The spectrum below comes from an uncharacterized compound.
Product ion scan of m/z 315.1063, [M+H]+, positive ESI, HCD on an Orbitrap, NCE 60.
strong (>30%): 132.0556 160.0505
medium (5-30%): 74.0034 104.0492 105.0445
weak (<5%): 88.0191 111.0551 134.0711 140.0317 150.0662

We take [M+H]+, so the intact neutral weighs 315.1063 - 1.0073 = 314.0990 Da.
Of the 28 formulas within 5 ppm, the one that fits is C13H13F3N4O2 (-0.1 ppm, RDBE 8).
Observed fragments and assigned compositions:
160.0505 C8H6N3O+, loss of C5H8F3NO
132.0556 C7H6N3+, loss of C6H8F3NO2
Fragment-to-structure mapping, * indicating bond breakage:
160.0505 *C(=O)c1cnn2ccc(N)cc12
132.0556 *c1cnn2ccc(N)cc12
In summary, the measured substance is Nc1ccn2ncc(C(=O)N3CCOC(C(F)(F)F)C3)c2c1, of composition C13H13F3N4O2.
